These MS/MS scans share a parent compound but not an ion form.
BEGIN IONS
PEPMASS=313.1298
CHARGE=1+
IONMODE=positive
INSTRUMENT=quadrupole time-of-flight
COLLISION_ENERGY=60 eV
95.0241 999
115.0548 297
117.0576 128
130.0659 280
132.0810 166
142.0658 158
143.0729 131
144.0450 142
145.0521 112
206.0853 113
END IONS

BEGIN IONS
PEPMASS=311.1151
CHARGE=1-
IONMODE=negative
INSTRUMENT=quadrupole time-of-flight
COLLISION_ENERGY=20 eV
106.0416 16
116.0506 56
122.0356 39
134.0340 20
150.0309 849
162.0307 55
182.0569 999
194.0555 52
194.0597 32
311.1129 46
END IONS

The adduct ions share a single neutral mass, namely 312.1225 from 313.1298 as [M+H]+; 312.1224 from 311.1151 as [M-H]-.
Question: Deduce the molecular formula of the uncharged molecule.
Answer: C16H16N4O3
Question: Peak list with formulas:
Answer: from the [M+H]+ precursor, 142.0658 C10H8N+; 132.0810 C9H10N+; 130.0659 C9H8N+; 115.0548 C9H7+; 95.0241 C4H3N2O+
Question: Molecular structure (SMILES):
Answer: c1(CC(NC(=O)c2cc[nH]n2)C(=O)OC)c[nH]c2ccccc12
